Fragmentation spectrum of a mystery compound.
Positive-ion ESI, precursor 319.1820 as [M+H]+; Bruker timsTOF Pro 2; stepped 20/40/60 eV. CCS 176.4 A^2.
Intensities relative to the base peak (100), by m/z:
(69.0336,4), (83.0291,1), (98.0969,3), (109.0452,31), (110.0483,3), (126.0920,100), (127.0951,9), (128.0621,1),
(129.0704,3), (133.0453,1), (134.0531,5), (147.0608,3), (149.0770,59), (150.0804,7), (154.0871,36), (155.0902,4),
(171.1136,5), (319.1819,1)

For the [M+H]+ case the neutral comes to 319.1820 - 1.0073 = 318.1747 Da.
Of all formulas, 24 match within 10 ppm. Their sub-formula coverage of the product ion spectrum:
C18H23FN2O2 +1.2 ppm, 95%
C15H24F2N2O3 -2.4 ppm, 69%
C10H22N8O4 -5.3 ppm, 55%
C11H20F2N8O +6.0 ppm, 75%
C15H27FN2O2S -9.4 ppm, 70%
Assigning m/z 154.0871 as C8H12NO2+ works for C18H23FN2O2; the same peak has no subformula in C11H20F2N8O.
The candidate C18H23FN2O2 wins on explained fragment intensity; error +1.2 ppm, RDBE 8.
Explained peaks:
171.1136 C8H15N2O2+, loss of C10H9F
154.0871 C8H12NO2+, loss of C10H12FN
149.0770 C10H10F+, loss of C8H14N2O2
134.0531 C9H7F+, loss of C9H17N2O2
126.0920 C7H12NO+, loss of C11H12FNO
109.0452 C7H6F+, loss of C11H18N2O2; fluorobenzyl
98.0969 C6H12N+, loss of C12H12FNO2
69.0336 C4H5O+, loss of C14H19FN2O
Annotation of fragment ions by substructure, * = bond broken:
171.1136 *NC(=O)C(CC)N1CCCC1=O
154.0871 *C(=O)C(CC)N1CCCC1=O
149.0770 *C1CCCc2ccc(F)cc21
134.0531 *CCCc1ccc(F)cc1*
Confirmed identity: N-(7-fluoro-1,2,3,4-tetrahydronaphthalen-1-yl)-2-(2-oxopyrrolidin-1-yl)butanamide, C18H23FN2O2, CCC(C(=O)NC1CCCc2ccc(F)cc21)N1CCCC1=O
Other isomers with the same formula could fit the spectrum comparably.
